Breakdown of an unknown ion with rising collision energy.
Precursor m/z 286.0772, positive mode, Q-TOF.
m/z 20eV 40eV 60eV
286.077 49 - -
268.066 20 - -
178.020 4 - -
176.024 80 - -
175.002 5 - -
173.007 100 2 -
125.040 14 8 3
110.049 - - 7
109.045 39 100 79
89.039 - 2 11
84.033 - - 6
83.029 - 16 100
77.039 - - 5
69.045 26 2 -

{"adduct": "[M+H]+", "fragments": "268.066 C10H11FN5OS+, 176.024 C3H6N5O2S+, 173.007 C7H6FO2S+, 109.045 C7H6F+, 89.039 C7H5+", "formula": "C10H12FN5O2S", "smiles": "Cc1cccc(F)c1S(=O)(=O)NCc1nnn(C)n1"}
